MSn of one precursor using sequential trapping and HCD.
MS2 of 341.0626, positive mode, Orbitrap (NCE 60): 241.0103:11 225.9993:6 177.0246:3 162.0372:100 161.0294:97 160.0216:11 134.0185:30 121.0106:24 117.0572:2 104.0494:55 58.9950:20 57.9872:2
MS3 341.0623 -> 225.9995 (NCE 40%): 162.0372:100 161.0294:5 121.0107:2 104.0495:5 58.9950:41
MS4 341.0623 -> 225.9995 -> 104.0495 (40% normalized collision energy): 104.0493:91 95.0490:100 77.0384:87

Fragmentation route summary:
C14H17N2O4S2+ -(C5H9NO2)-> C9H8NO2S2+
Which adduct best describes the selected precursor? [M+H]+
Give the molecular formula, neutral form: C14H16N2O4S2
SMILES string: CC(C)C(NS(=O)(=O)c1cnc(-c2ccccc2)s1)C(=O)O
